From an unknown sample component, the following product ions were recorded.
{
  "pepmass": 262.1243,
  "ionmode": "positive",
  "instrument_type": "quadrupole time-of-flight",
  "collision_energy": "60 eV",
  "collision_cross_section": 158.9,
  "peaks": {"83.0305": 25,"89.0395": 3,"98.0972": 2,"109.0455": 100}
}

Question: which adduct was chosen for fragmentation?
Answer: [M+H-NH3]+
Question: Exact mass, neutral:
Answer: 278.1431
Question: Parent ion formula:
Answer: C15H17FNO2+
Question: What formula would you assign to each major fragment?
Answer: 109.0455 C7H6F+
Question: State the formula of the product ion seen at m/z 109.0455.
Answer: C7H6F+
Question: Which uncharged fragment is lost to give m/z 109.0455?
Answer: C8H11NO2
Question: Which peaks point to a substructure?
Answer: 109.0455 = fluorobenzyl
Question: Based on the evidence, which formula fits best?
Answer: C15H19FN2O2
Question: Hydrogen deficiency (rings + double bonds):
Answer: 7
Question: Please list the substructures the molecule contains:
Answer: amide; benzene ring; aryl fluoride
Question: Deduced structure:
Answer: NC(=O)CN(C(=O)Cc1ccc(F)cc1)C1CCCC1
